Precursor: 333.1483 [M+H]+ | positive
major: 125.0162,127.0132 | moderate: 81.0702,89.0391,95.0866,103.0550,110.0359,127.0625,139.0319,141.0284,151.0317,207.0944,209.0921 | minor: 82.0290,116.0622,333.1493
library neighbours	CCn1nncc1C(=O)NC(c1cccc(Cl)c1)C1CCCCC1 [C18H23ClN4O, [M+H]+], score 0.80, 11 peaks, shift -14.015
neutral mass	332.1404
candidate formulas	C17H21ClN4O (+1.9 ppm), C16H26Cl2N2O (-3.6 ppm), C15H17FN6O2 (+4.0 ppm), C9H22F2N6O3S (-9.6 ppm); 56 CHNOPSFCl formulas within 10 ppm
formula	C17H21ClN4O
precursor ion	C17H22ClN4O+
fragments	207.0944 C13H16Cl+, 151.0317 C9H8Cl+, 139.0319 C8H8Cl+, 127.0625 C4H7N4O+, 125.0162 C7H6Cl+, 95.0866 C7H11+, 89.0391 C7H5+, 81.0702 C6H9+
smiles	Cc1n[nH]nc1C(=O)NC(c1cccc(Cl)c1)C1CCCCC1
instrument	Bruker timsTOF Pro 2
collision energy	20/40/60 eV combined
ccs	182.9
